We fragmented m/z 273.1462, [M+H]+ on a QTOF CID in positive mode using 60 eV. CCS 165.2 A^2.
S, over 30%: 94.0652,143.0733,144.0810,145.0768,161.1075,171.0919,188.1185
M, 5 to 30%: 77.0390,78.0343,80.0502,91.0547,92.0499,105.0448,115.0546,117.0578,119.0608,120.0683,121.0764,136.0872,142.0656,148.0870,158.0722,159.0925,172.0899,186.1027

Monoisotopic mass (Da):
272.1386
Formula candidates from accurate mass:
C13H16N6O (+1.3 ppm), C15H22F2S (-7.7 ppm), C17H20O3 (-8.5 ppm); 19 CHNOPSFCl formulas within 10 ppm
Molecular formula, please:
C13H16N6O
Fragment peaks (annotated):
188.1185 C11H14N3+; 171.0919 C11H11N2+; 145.0768 C9H9N2+
Hydrogen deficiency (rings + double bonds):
9
Any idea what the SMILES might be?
n1cnc(C2CC2)cc1N1CC(O)C(n2ccnn2)C1
